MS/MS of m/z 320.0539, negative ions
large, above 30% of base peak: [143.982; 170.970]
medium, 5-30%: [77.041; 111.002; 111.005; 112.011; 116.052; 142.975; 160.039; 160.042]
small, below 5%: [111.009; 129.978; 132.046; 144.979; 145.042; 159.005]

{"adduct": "[M-H]-", "formula": "C14H15N3O2S2", "name": "N-[4-methyl-5-(methylsulfanyl)-1,3-thiazol-2-yl]-2-(phenylformamido)acetamide", "smiles": "CSc1sc(NC(=O)CNC(=O)c2ccccc2)nc1C", "instrument": "Bruker timsTOF Pro 2", "collision_energy": "60 eV", "ccs": "179.3"}
